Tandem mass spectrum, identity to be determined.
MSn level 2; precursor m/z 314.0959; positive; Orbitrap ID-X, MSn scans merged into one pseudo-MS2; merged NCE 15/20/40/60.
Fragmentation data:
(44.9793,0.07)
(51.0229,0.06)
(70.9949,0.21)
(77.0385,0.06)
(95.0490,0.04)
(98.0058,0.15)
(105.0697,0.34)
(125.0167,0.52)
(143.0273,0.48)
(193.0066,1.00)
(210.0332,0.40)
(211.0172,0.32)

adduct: [M+H]+
formula: C16H15N3O2S
smiles: Cc1csc2ncc(C(=O)NC(C)c3ccccc3)c(=O)n12
